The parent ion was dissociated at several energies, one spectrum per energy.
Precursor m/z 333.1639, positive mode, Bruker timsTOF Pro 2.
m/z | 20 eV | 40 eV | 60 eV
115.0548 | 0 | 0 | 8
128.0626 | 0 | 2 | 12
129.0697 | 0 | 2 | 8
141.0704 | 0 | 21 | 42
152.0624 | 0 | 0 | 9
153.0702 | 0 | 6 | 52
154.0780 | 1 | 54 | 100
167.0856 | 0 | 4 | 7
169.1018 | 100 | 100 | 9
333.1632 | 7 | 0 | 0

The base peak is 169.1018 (C13H13+) when the collision energy is low and 154.0780 (C12H10+) when it is high.
{"adduct": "[M+H]+", "fragments": "169.1018 C13H13+, 154.0780 C12H10+, 153.0702 C12H9+, 141.0704 C11H9+, 128.0626 C10H8+", "formula": "C18H24N2O2S", "smiles": "CCc1ccc2ccccc2c1CN1CCC(S(N)(=O)=O)CC1"}
